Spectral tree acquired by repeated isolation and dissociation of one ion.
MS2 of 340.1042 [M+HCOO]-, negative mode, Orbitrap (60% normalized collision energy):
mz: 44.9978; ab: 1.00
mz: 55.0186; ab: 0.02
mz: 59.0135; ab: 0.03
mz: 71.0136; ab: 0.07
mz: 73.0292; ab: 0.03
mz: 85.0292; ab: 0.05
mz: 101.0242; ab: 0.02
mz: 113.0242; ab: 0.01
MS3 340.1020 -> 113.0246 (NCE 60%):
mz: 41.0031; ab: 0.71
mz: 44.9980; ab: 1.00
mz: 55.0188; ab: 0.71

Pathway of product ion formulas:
C15H18NO8- -(C10H13NO5)-> C5H5O3-
{"formula": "C14H17NO6", "smiles": "N#CC(OC1OC(CO)C(O)C(O)C1O)c1ccccc1", "name": "Prulaurasin", "reported_from": "Passiflora edulis, Sambucus nigra, Perilla frutescens, among others"}
